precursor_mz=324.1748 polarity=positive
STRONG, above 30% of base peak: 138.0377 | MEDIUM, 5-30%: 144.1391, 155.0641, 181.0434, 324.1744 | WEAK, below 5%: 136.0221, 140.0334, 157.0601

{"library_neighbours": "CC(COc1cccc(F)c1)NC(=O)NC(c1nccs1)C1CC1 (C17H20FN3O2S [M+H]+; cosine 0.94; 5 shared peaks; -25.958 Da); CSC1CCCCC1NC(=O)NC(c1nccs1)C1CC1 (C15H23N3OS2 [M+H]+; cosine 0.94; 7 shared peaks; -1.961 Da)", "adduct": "[M+H]+", "candidate_formulas": "C16H25N3O2S (+2.4 ppm), C11H26ClN7S (+5.0 ppm), C13H23F2N3O4 (+5.8 ppm); 28 CHNOPSFCl formulas within 10 ppm", "formula": "C16H25N3O2S", "precursor_ion": "C16H26N3O2S+", "fragments": "181.0434 C8H9N2OS+, 155.0641 C7H11N2S+, 144.1391 C8H18NO+, 138.0377 C7H8NS+", "smiles": "CC(C)C1OCCC1CNC(=O)NC(c1nccs1)C1CC1", "instrument": "Bruker timsTOF Pro 2", "collision_energy": "20 eV", "ccs": "179.1"}
